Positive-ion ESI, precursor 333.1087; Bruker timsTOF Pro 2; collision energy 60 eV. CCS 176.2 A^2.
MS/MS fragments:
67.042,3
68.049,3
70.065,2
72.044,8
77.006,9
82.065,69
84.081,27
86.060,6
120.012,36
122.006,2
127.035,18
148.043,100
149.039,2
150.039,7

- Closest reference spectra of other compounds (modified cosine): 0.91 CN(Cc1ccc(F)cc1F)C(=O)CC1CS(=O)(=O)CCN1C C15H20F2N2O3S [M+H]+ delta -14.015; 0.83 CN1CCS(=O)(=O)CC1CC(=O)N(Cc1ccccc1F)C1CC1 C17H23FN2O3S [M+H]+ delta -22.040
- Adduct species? [M+H]+
- So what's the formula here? C14H18F2N2O3S
- Which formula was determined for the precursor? C14H19F2N2O3S+
- Annotation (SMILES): CN1CCS(=O)(=O)CC1CC(=O)NCc1cc(F)ccc1F
